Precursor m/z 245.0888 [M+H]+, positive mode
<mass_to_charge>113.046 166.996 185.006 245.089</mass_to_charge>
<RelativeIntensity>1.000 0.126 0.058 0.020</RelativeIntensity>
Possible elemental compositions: C8H18ClFN2OS (+1.2 ppm), C7H18FN2O2PS (+1.9 ppm), C8H12N4O5 (+3.1 ppm), C6H17N2O6P (-3.7 ppm); 10 CHNOPSFCl formulas within 5 ppm
Which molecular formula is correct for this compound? C8H12N4O5
Which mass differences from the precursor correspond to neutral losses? C5H8O4 (an anhydropentose) to 113.046
What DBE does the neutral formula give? 5
Suggested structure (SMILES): Nc1ncn(C2OC(CO)C(O)C2O)c(=O)n1
What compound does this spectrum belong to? 5-azacytidine
MS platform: Orbitrap ID-X
Collision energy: NCE 15%
